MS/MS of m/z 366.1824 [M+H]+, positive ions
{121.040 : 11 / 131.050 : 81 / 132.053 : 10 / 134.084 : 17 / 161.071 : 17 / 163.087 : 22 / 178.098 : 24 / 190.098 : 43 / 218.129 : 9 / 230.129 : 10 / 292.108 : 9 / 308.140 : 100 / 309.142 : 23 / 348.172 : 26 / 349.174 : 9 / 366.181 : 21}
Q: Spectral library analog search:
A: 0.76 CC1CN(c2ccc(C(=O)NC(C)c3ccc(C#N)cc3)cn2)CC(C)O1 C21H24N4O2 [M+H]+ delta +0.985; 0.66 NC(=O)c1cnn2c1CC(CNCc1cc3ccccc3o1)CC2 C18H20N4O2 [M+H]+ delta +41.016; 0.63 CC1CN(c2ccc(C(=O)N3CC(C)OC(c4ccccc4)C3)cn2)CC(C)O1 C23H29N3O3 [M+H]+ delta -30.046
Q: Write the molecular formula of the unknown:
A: C21H23N3O3
Q: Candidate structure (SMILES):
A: CC1CN(c2ccc(C(=O)NCc3cc4ccccc4o3)cn2)CC(C)O1
Q: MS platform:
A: Bruker timsTOF Pro 2
Q: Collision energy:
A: 40 eV
Q: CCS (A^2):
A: 203.8
